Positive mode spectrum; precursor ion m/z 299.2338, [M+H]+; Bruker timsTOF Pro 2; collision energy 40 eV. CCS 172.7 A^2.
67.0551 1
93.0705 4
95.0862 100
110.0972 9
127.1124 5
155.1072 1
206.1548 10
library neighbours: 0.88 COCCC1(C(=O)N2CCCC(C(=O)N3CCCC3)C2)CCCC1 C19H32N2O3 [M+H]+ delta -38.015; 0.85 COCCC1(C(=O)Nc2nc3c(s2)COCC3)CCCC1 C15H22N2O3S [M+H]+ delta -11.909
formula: C16H30N2O3
rdbe: 3
groups: amide, alcohol, methoxy, tertiary amine, piperidine
smiles: C1CCCC1(CCOC)C(=O)NCC1(O)CCN(C)CC1
